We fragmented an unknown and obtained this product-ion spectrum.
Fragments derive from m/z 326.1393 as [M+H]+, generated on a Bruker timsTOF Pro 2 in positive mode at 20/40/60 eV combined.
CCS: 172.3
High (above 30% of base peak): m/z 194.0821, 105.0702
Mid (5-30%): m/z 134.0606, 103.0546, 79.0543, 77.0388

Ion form [M+H]+; neutral M computed as 326.1393 - 1.0073 = 325.1320.
Considering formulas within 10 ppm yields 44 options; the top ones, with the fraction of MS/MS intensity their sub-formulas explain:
C12H19N7O2S -0.2 ppm, 100%
C16H20FNO5 -1.6 ppm, 100%
C19H19NO4 +1.9 ppm, 100%
Tied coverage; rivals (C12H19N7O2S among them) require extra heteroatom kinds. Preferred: C19H19NO4, +1.9 ppm, RDBE 11.
Taking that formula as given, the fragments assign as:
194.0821 C10H12NO3+, loss of C9H8O
134.0606 C8H8NO+, loss of C11H12O3
105.0702 C8H9+, loss of C11H11NO4
103.0546 C8H7+, loss of C11H13NO4
79.0543 C6H7+, loss of C13H13NO4
77.0388 C6H5+, loss of C13H15NO4; phenyl
Q: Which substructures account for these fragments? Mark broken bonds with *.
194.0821 *N1CC(C(=O)OC)Oc2ccccc21
134.0606 *C1CN(*)c2ccccc2O1
105.0702 *Cc1ccc(C)cc1
103.0546 *Cc1ccc(C)cc1
The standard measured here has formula C19H19NO4 and structure COC(=O)C1CN(C(=O)Cc2ccc(C)cc2)c2ccccc2O1.
